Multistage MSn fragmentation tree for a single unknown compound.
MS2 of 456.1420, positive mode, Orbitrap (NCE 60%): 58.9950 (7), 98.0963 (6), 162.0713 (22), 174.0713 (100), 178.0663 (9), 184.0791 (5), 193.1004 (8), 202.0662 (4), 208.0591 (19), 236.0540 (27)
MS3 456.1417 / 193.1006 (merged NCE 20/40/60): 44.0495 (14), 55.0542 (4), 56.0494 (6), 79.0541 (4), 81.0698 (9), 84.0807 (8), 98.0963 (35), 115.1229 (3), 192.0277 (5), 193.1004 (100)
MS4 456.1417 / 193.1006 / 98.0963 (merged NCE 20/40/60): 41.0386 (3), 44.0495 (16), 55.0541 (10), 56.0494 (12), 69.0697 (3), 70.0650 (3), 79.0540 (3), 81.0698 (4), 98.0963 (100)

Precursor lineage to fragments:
C20H27FN3O4S2+, minus C13H10FNO2S gives C7H17N2O2S+, minus CH5NO2S gives C6H12N+
{"adduct": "[M+H]+", "formula": "C20H26FN3O4S2", "smiles": "C1SC2(c3ccc(F)cc3)CCC(=O)N2C1C(=O)N1CCCCC1CNS(C)(=O)=O"}
